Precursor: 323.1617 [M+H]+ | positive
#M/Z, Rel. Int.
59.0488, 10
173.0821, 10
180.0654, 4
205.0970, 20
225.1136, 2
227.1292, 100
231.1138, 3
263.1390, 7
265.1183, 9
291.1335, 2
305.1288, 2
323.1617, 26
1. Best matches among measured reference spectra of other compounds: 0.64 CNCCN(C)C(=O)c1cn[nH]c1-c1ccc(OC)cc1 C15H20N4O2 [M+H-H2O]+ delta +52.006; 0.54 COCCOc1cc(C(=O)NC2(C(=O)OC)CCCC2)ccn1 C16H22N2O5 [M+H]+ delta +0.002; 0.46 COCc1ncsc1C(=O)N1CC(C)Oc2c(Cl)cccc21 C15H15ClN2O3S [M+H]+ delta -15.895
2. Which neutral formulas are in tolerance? C17H18N6O (+0.7 ppm), C15H27ClO5 (-0.9 ppm), C11H23ClF4N4 (-1.0 ppm), C13H23FN2O6 (+1.3 ppm), C9H22N8O3S (+2.7 ppm); 20 CHNOPSFCl formulas within 5 ppm
3. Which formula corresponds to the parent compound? C17H18N6O
4. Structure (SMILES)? c1(N2CCCC(COc3ncccn3)C2)ncnc2ncccc12
5. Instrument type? Orbitrap ID-X
6. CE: NCE 30%
